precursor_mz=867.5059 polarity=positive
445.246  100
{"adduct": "[2M+Na]+", "neutral_mass": "422.2569", "formula": "C26H34N2O3", "fragments": "445.246 C26H34N2NaO3+", "instrument": "Bruker timsTOF Pro 2", "collision_energy": "40 eV", "ccs": "290.7"}
